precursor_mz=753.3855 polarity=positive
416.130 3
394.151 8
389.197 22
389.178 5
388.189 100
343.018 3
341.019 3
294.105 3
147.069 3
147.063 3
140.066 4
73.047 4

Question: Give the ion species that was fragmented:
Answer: [2M+Na]+
Question: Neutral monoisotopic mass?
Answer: 365.1991
Question: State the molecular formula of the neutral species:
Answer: C23H27NO3
Question: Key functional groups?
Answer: amide; benzene ring; morpholine
Question: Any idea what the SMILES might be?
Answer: CC1CN(C(=O)C2(c3ccccc3)CCOCC2)CC(c2ccccc2)O1
Question: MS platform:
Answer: Bruker timsTOF Pro 2
Question: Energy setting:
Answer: 60 eV
Question: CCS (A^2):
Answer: 272.3
